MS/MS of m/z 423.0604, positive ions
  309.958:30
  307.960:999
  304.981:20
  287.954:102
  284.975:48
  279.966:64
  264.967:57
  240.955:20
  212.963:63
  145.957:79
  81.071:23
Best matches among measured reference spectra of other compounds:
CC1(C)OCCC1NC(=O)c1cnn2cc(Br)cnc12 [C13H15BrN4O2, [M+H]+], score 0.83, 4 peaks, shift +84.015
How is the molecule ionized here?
[M+H]+
Neutral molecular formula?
C16H15Cl2F3N4O2
Tentative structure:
n1(-c2ncc(Cl)cc2Cl)ncc(C(=O)NC(CO)CC=CC)c1C(F)(F)F
Compound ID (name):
1-(3,5-dichloropyridin-2-yl)-N-(1-hydroxyhex-4-en-2-yl)-5-(trifluoromethyl)-1H-pyrazole-4-carboxamide
Instrument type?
Bruker timsTOF Pro 2
CE:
40 eV
Collision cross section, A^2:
190.1
